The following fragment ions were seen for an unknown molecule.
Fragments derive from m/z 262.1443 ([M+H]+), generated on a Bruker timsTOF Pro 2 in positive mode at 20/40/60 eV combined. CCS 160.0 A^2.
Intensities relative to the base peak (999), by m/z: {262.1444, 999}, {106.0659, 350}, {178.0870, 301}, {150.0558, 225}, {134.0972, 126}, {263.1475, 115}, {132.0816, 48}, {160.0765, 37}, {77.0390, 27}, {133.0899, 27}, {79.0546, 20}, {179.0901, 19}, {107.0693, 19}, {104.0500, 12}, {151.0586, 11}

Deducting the [M+H]+ adduct from the precursor gives 262.1443 - 1.0073 = 261.1370 Da.
9 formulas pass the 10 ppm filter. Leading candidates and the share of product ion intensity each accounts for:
C8H19N7OS -0.6 ppm, 69%
C15H19NO3 +2.0 ppm, 88%
C9H20N5O2P +6.0 ppm, 68%
C13H16FN5 -7.5 ppm, 46%
C8H16FN7O2 +7.9 ppm, 71%
Going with C15H19NO3 here - most fragments fit it, +2.0 ppm off, RDBE 7.
Subformula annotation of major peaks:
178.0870 C10H12NO2+, loss of C5H8O
160.0765 C10H10NO+, loss of C5H10O2
150.0558 C8H8NO2+, loss of C7H12O
134.0972 C9H12N+, loss of C6H8O3
132.0816 C9H10N+, loss of C6H10O3
106.0659 C7H8N+, loss of C8H12O3
Proposed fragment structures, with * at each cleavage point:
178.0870 *N1CCCc2c(C(=O)O)cccc21
134.0972 *c1cccc2c1CCCN2*
132.0816 *c1cccc2c1CCCN2*
ID: CC(C)CC(=O)N1CCCc2c(C(=O)O)cccc21  FORMULA: C15H19NO3
